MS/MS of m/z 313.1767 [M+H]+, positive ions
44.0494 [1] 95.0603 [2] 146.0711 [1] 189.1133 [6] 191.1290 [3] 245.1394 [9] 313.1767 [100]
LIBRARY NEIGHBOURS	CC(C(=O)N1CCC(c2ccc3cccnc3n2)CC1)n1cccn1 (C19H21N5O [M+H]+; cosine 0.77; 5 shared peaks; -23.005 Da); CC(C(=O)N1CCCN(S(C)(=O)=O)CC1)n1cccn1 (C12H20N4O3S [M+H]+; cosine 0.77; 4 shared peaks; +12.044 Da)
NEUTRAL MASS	312.1699
FORMULA	C16H20N6O
FRAGMENTS	245.1394 C13H17N4O+, 191.1290 C10H15N4+, 189.1133 C10H13N4+
RDBE	10
SMILES	CC(C(=O)N1CC2CN(c3ncccn3)CC2C1)n1cccn1
NAME	2-(1H-pyrazol-1-yl)-1-[5-(pyrimidin-2-yl)-octahydropyrrolo[3,4-c]pyrrol-2-yl]propan-1-one
INSTRUMENT	Orbitrap ID-X
COLLISION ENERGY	20% (normalized)
